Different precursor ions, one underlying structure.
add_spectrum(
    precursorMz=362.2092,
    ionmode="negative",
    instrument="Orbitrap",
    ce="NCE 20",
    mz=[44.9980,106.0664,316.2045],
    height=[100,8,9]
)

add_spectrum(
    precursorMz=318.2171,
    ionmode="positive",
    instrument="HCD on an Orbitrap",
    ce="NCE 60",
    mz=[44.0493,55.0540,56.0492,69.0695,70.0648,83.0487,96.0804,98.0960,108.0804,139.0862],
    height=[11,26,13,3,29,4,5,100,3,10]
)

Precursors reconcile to 317.2110 from 362.2092 as [M+HCOO]-; 317.2098 from 318.2171 as [M+H]+.
FORMULA: C18H27N3O2
FRAGMENTS: from the [M+HCOO]- precursor, 316.2045 C18H26N3O2-; 106.0664 C7H8N-
SMILES: Cc1cccc(NC(=O)NC2CCN(CC3CCOC3)CC2)c1
